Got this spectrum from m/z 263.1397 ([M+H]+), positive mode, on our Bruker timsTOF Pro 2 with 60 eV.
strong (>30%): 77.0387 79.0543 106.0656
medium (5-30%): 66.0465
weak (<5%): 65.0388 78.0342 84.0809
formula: C14H18N2O3
name: 2-[N-cyclopropyl-1-(4-ethylpyridin-2-yl)formamido]propanoic acid
smiles: CCc1ccnc(C(=O)N(C2CC2)C(C)C(=O)O)c1
